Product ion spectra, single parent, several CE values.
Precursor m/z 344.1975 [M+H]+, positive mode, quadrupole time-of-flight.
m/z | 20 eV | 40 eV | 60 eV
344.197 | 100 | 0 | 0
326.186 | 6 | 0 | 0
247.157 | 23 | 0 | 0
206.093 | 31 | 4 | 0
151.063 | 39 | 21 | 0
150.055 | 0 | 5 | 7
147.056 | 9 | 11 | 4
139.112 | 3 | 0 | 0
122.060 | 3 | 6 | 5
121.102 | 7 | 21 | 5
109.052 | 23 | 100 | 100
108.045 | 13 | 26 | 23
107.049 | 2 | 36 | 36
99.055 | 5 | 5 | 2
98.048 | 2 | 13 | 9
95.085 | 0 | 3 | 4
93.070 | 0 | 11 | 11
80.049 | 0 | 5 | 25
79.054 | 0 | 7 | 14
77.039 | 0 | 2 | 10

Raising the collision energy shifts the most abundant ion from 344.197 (C19H26N3O3+) to 109.052 (C6H7NO+).
{"formula": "C19H25N3O3", "smiles": "Cc1nnc(COc2ccc(NC(=O)CCC3CCCCC3)cc2)o1"}
